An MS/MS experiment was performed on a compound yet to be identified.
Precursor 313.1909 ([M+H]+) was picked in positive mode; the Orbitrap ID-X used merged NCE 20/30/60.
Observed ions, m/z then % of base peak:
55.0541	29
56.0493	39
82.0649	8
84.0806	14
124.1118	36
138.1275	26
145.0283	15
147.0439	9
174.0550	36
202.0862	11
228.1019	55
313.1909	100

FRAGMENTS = 228.1019 C14H14NO2+, 174.0550 C10H8NO2+, 145.0283 C9H5O2+, 138.1275 C9H16N+, 124.1118 C8H14N+, 84.0806 C5H10N+, 56.0493 C3H6N+, 55.0541 C4H7+
NEUTRAL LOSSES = C5H11N (piperidine) to 228.1019
DIAGNOSTIC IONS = 84.0806 = tetrahydropyridinium (piperidine type)
FORMULA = C19H24N2O2
GROUPS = tertiary amine, aniline nitrogen, benzene ring, piperidine
SMILES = c1(N2CCC(N3CCCCC3)CC2)cc(=O)oc2ccccc12
